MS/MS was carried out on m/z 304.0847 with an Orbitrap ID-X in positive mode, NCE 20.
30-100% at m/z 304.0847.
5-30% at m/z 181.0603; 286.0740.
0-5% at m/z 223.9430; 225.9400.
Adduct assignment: [M+H]+. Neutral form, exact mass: 303.0775. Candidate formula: C15H14ClN3O2. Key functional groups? amide, benzene ring, aryl chloride. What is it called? N-(2-chloro-4-methylphenyl)-5H,7H,8H-pyrano[4,3-c]pyridazine-3-carboxamide. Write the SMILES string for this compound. O=C(Nc1ccc(C)cc1Cl)c1cc2c(nn1)CCOC2.
